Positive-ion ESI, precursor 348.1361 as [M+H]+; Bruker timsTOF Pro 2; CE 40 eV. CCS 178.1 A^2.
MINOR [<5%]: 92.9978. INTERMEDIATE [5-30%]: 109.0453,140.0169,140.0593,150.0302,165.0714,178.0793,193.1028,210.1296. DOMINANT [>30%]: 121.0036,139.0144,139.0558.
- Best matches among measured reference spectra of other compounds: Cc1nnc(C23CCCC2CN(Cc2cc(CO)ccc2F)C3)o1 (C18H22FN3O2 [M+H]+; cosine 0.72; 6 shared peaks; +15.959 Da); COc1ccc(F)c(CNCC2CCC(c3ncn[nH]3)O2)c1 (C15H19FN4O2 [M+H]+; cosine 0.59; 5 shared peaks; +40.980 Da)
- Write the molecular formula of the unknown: C17H18FN3O4
- Interpreted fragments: 139.0558 C8H8FO+; 139.0144 C5H3N2O3+; 121.0036 C5HN2O2+
- Total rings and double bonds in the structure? 10
- Proposed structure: c1ccc(F)c(OC)c1CC1CCCN1C(=O)c1cc(C(=O)O)[nH]n1
- Structure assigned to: 3-{2-[(3-fluoro-2-methoxyphenyl)methyl]pyrrolidine-1-carbonyl}-1H-pyrazole-5-carboxylic acid
